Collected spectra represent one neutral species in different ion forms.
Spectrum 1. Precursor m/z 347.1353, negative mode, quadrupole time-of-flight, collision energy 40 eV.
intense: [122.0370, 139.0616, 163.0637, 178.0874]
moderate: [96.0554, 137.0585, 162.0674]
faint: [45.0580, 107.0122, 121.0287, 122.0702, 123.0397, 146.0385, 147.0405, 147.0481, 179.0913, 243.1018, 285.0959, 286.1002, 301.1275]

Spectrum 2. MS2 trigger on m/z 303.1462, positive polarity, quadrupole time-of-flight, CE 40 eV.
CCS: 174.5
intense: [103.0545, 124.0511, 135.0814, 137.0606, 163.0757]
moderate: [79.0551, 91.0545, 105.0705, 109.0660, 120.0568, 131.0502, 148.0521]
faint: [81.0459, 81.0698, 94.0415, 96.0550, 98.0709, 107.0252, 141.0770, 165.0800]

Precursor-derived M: 302.1371 from 347.1353 as [M+HCOO]-; 302.1389 from 303.1462 as [M+H]+.
Question: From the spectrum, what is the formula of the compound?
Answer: C15H18N4O3
Question: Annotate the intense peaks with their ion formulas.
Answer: from the [M+H]+ precursor, 163.0757 C10H11O2+, 137.0606 C8H9O2+, 135.0814 C9H11O+, 124.0511 C5H6N3O+, 103.0545 C8H7+
Question: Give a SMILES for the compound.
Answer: COc1cccc2c1OCC(NC(=O)Nc1cnn(C)c1)C2
